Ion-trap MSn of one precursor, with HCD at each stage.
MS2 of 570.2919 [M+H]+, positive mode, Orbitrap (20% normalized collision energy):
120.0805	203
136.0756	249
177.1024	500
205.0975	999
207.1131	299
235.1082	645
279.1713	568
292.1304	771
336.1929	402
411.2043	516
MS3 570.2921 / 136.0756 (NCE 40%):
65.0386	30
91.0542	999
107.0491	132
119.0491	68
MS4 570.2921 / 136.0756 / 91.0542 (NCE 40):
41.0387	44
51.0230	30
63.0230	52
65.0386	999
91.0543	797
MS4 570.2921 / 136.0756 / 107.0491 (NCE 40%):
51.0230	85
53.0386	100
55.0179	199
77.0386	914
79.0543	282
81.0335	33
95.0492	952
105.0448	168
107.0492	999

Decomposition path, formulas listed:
C29H40N5O7+, minus C21H30N4O6 gives C8H10NO+, minus CH3NO gives C7H7+
C29H40N5O7+, minus C21H30N4O6 gives C8H10NO+, minus CH3N gives C7H7O+
Q: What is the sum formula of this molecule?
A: C29H39N5O7
Q: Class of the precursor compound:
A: Organic acids and derivatives > Carboxylic acids and derivatives > Amino acids, peptides, and analogues
Q: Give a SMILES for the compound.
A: CC(C)CC(NC(=O)C(Cc1ccccc1)NC(=O)CNC(=O)C(C)NC(=O)C(N)Cc1ccc(O)cc1)C(=O)O
Q: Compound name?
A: DADLE
